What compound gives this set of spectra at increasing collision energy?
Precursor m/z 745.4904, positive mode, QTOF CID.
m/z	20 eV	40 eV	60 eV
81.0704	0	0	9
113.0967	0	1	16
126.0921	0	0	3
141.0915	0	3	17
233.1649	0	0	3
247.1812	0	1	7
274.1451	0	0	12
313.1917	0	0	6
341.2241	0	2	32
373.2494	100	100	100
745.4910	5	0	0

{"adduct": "[2M+H]+", "fragments": "373.2494 C22H33N2O3+, 341.2241 C21H29N2O2+, 274.1451 C16H20NO3+, 141.0915 C8H13O2+, 113.0967 C7H13O+", "formula": "C22H32N2O3", "smiles": "COCCC1(C(=O)Nc2ccc(C(=O)N3CCCC(C)C3)cc2C)CCC1"}
